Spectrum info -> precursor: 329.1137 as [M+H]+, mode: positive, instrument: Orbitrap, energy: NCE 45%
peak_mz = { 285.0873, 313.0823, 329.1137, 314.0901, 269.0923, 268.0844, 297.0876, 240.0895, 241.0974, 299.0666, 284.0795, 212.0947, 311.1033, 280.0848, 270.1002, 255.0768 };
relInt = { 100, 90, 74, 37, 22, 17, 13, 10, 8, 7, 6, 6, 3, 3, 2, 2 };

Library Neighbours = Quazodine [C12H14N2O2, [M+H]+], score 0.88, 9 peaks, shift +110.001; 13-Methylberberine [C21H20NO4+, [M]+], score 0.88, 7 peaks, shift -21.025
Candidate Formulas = C17H16N2O5 (+1.5 ppm), C14H17FN2O6 (-2.0 ppm), C9H17F5N2O5 (+2.0 ppm), C10H13F5N6O (-2.1 ppm), C9H20N4O7S (+3.5 ppm); 32 CHNOPSFCl formulas within 5 ppm
Formula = C17H16N2O5
Precursor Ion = C17H17N2O5+
Fragments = 314.0901 C16H14N2O5+, 313.0823 C16H13N2O5+, 285.0873 C15H13N2O4+
Class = Diazanaphthalenes / Naphthyridines
Groups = carboxylic acid, methoxy, benzene ring, pyridine
Smiles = COc1cc2nc(O)c3c(C)nc(C)c(C(=O)O)c3c2cc1OC
